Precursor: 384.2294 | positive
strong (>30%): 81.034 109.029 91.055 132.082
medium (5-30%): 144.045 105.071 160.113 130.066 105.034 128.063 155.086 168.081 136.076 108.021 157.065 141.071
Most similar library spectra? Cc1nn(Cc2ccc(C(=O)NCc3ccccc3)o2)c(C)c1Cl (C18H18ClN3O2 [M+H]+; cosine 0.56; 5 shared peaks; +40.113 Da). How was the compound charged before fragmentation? [M+H]+. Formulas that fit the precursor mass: C19H36ClF2NS (-1.0 ppm), C22H29N3O3 (+3.2 ppm), C15H26FN9O2 (+7.2 ppm); 46 CHNOPSFCl formulas within 10 ppm. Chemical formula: C22H29N3O3. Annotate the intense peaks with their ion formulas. 160.113 C11H14N+, 144.045 C9H6NO+, 132.082 C9H10N+, 130.066 C9H8N+, 109.029 C6H5O2+, 105.071 C8H9+, 91.055 C7H7+, 81.034 C5H5O+. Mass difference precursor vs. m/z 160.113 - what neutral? C11H16N2O3. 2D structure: C(C)N(CC)Cc1ccc(C(=O)N2CCCNC(=O)C2Cc2ccccc2)o1. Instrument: Bruker timsTOF Pro 2. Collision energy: 60 eV. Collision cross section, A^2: 186.2.
